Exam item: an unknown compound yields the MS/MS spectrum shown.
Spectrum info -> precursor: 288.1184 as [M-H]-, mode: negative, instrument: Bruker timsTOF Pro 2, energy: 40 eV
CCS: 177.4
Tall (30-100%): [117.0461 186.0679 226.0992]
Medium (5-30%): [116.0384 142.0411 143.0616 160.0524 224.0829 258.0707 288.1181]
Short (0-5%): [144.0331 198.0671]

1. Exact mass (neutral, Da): 289.1249
2. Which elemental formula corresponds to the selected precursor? C15H18N3OS-
3. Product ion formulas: 226.0992 C13H12N3O-; 186.0679 C10H8N3O-; 117.0461 C7H5N2-
4. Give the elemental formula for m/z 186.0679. C10H8N3O-
5. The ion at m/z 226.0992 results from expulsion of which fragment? C2H6S
6. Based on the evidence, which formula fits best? C15H19N3OS
7. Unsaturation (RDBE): 8
8. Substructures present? amide; thioether; benzene ring; imidazole
9. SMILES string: CCSC1CCC(NC(=O)c2ccc3[nH]cnc3c2)C1
10. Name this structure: N-[3-(ethylsulfanyl)cyclopentyl]-1H-1,3-benzodiazole-5-carboxamide
